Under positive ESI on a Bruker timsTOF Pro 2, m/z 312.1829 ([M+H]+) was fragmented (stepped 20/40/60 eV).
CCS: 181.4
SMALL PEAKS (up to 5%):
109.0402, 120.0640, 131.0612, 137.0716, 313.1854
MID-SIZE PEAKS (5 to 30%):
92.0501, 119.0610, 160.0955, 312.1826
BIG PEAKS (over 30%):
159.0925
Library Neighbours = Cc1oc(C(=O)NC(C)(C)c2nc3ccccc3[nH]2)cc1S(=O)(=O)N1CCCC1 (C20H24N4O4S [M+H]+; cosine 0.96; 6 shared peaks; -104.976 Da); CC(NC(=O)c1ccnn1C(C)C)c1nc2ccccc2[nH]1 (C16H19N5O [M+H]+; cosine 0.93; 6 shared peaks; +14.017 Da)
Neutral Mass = 311.1746
Candidate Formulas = C14H30FNOS2 (+1.1 ppm), C17H21N5O (+3.3 ppm), C14H31ClNO2P (-7.9 ppm), C15H31Cl2NO (-8.5 ppm); 19 CHNOPSFCl formulas within 10 ppm
Formula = C17H21N5O
Rdbe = 10
Groups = amide, benzene ring, imidazole, pyrazole
Smiles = CCn1nc(C)cc1C(=O)NC(C)(C)c1nc2ccccc2[nH]1
